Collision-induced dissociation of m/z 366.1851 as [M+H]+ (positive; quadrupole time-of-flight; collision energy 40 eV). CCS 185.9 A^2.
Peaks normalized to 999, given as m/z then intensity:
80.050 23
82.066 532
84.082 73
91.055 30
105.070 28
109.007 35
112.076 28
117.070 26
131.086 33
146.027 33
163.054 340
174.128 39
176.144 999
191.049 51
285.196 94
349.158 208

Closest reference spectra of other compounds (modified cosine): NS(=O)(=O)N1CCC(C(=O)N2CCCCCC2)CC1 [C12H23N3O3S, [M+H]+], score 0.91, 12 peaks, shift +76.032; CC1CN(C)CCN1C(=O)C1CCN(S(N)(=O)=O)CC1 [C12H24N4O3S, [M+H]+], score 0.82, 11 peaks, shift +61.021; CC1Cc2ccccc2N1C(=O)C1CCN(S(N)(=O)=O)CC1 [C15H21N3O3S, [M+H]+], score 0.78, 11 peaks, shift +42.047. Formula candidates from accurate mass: C18H27N3O3S (+1.4 ppm), C13H22F3N7O2 (-2.4 ppm), C15H25F2N3O5 (+4.4 ppm), C17H30Cl2FN3 (-6.2 ppm); 53 CHNOPSFCl formulas within 10 ppm. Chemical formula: C18H27N3O3S. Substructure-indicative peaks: 91.055 = benzyl/tropylium; 84.082 = tetrahydropyridinium (piperidine type). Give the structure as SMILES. NS(=O)(=O)N1CCC(C(=O)N2CCCC(c3ccccc3)CC2)CC1.
